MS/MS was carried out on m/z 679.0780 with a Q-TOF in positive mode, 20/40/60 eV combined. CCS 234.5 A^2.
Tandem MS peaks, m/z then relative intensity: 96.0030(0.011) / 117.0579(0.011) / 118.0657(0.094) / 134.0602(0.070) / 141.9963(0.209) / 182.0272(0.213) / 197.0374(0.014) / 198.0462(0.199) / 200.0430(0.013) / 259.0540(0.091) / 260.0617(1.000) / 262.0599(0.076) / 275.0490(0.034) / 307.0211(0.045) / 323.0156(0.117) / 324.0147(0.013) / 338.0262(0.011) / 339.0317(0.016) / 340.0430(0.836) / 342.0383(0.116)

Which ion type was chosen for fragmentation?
[2M+H]+
Give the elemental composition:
C13H13N3O4S2
The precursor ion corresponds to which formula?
C26H27N6O8S4+
Which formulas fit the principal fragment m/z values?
323.0156 C13H11N2O4S2+; 182.0272 C8H8NO2S+; 141.9963 C5H4NO2S+
Resolved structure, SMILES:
NS(=O)(=O)c1ccc2c(c1)CCN2Cc1csc([N+](=O)[O-])c1
Give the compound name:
1-[(5-nitrothiophen-3-yl)methyl]-2,3-dihydro-1H-indole-5-sulfonamide
